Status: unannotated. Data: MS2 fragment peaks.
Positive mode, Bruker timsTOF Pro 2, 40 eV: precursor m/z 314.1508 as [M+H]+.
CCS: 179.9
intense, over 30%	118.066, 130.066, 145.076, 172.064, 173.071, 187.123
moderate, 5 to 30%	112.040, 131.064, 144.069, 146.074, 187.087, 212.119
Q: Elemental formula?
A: C17H19N3O3
Q: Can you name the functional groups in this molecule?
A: amide; benzene ring; indole
Q: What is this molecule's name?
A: 2-[(5-methyl-1,2-oxazol-3-yl)oxy]-N-(1-propyl-1H-indol-5-yl)acetamide
Q: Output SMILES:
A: CCCn1ccc2cc(NC(=O)COc3cc(C)on3)ccc21
